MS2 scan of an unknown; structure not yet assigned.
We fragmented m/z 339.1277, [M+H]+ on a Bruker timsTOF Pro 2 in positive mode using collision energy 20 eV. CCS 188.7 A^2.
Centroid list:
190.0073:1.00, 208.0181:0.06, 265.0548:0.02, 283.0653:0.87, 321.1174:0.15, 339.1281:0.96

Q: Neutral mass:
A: 338.1201
Q: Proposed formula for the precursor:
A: C18H19N4OS+
Q: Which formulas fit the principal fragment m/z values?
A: 321.1174 C18H17N4S+; 283.0653 C14H11N4OS+; 190.0073 C8H4N3OS+
Q: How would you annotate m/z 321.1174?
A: C18H17N4S+
Q: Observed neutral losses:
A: H2O (water) to 321.1174, C4H8 (butene) to 283.0653
Q: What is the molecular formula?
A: C18H18N4OS
Q: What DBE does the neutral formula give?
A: 12
Q: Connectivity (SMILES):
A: c1cc(NC(=O)c2csc(-c3cnccn3)n2)ccc1C(C)(C)C
